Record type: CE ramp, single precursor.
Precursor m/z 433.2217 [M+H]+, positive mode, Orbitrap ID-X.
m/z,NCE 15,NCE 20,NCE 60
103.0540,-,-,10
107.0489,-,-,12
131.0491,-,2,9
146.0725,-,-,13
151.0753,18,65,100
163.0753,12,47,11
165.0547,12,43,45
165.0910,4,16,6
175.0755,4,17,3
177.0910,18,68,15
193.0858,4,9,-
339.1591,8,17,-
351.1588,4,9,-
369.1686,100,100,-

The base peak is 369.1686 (C22H25O5+) when the collision energy is low and 151.0753 (C9H11O2+) when it is high.
- Write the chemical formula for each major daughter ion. 369.1686 C22H25O5+; 339.1591 C21H23O4+; 177.0910 C11H13O2+; 175.0755 C11H11O2+; 165.0910 C10H13O2+; 165.0547 C9H9O3+; 163.0753 C10H11O2+; 151.0753 C9H11O2+
- What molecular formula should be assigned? C24H32O7
- Which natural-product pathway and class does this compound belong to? Shikimates and Phenylpropanoids > Lignans > Dibenzylbutane lignans
- Translate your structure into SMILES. COCC(Cc1ccc(OC)c(OC)c1)C(COC)Cc1cc(OC)c2c(c1)OCO2
- Best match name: Niranthin
